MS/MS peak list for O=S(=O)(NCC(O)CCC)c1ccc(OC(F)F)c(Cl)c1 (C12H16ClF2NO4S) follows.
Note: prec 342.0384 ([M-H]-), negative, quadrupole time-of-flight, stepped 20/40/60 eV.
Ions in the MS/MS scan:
122.0248 4
126.9960 36
140.9985 7
176.9920 5
192.0036 4
192.9871 11
240.9543 11
255.9657 40
292.0417 4
342.0384 100
CCS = 173.5
